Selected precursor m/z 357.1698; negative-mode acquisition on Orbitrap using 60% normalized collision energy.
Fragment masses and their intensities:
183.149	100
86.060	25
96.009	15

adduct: [M+Cl]-
formula: C16H26N4O3
precursor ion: C16H26ClN4O3-
fragments: 183.149 C10H19N2O-, 86.060 C4H8NO-
groups: amide; urea; piperidine
name: N-(3,5-dimethyl-1,2-oxazol-4-yl)-3-[(2-methylpropanamido)methyl]piperidine-1-carboxamide
smiles: Cc1noc(C)c1NC(=O)N1CCCC(CNC(=O)C(C)C)C1
